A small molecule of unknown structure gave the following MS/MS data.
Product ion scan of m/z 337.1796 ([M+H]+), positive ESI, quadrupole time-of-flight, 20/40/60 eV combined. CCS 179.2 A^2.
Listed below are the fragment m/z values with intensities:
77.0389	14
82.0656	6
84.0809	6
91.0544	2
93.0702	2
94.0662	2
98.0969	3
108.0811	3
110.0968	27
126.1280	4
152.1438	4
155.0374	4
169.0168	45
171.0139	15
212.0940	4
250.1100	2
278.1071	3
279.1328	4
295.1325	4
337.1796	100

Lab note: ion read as [M+H]+, so M = 337.1796 - 1.0073 = 336.1723 Da.
Mass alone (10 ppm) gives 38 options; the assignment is C17H25ClN4O, error +1.9 ppm, RDBE 7.
Which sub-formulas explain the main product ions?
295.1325 C14H20ClN4O+, loss of propene (C3H6)
212.0940 C10H15ClN3+, loss of C7H11NO
169.0168 C7H6ClN2O+, loss of C10H20N2
152.1438 C10H18N+, loss of C7H8ClN3O
126.1280 C8H16N+, loss of C9H10ClN3O
110.0968 C7H12N+, loss of C10H14ClN3O
84.0809 C5H10N+, loss of C12H16ClN3O
82.0656 C5H8N+, loss of C12H18ClN3O
77.0389 C6H5+, loss of C11H21ClN4O
Matched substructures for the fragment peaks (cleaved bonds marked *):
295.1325 *c1n[nH]c(C(=O)N2CCC3CCC(C2)N3C(C)C)c1Cl
169.0168 *C(=O)c1[nH]nc(C2CC2)c1Cl
152.1438 *CCC1CCC(C*)N1C(C)C
110.0968 *C1CCC(*)N1C(C)C
The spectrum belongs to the C17H25ClN4O compound CC(C)N1C2CCC1CN(C(=O)c1[nH]nc(C3CC3)c1Cl)CC2.
